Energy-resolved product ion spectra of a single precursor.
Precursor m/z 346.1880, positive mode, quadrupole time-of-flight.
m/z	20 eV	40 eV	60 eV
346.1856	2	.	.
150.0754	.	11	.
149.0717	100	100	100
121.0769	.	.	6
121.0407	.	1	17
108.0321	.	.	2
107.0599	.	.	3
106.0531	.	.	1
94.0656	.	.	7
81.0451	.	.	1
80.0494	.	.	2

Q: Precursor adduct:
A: [M+H]+
Q: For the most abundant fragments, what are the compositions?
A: 149.0717 C8H9N2O+; 121.0407 C6H5N2O+
Q: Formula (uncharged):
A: C17H23N5O3
Q: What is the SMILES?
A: CC(C)c1nnc(C2COCCN2C(=O)c2cnn3c2CCCC3)o1
Q: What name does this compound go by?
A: 3-[5-(propan-2-yl)-1,3,4-oxadiazol-2-yl]-4-{4H,5H,6H,7H-pyrazolo[1,5-a]pyridine-3-carbonyl}morpholine
